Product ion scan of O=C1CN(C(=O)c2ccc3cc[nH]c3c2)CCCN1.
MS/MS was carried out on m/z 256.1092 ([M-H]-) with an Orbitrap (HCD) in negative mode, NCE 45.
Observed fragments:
256.109  42 | 228.114  17 | 213.103  14 | 199.051  10 | 198.043  15 | 185.072  15 | 173.072  25 | 171.056  15 | 169.041  13 | 116.050  28 | 115.042  11 | 41.998  100
